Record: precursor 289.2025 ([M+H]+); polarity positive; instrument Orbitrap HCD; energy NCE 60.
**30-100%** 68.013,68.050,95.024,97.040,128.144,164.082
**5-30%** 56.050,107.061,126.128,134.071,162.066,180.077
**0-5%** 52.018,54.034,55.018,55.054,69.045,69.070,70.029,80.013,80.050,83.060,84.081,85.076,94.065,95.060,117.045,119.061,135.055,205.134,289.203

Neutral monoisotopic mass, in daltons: 288.1950
Annotated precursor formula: C16H25N4O+
Give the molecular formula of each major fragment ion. 164.082 C8H10N3O+; 128.144 C8H18N+; 68.013 C3H2NO+
m/z 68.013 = C3H2NO+
What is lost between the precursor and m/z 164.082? C8H15N
Best-fit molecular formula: C16H24N4O
What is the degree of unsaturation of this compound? 7
Does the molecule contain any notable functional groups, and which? amide; aniline nitrogen; piperidine; pyrimidine
Give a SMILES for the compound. c1nc(C2CC2)nc(N)c1C(=O)N1CCC(C)(CC)CC1
